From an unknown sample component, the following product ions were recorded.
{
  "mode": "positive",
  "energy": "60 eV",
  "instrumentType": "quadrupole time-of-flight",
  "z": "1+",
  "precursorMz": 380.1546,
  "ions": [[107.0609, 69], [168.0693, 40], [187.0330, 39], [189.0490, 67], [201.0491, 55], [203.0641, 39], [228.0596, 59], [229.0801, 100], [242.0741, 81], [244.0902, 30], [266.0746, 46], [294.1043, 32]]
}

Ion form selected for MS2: [M+H]+. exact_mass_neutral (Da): 379.1467. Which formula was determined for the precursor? C20H22N5OS+. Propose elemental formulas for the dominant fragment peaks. 242.0741 C13H12N3S+, 229.0801 C13H13N2S+, 228.0596 C12H10N3S+, 189.0490 C10H9N2S+, 107.0609 C6H7N2+. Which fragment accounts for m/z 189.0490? C10H9N2S+. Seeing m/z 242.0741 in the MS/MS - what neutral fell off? C7H10N2O. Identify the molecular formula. C20H21N5OS. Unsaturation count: 13. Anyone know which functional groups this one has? phenol; aniline nitrogen; thiophene; pyrimidine. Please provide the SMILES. Cc1nc(O)c2c(n1)CN(c1nc(C3CC3)nc3sc4c(c13)CCCC4)C2.
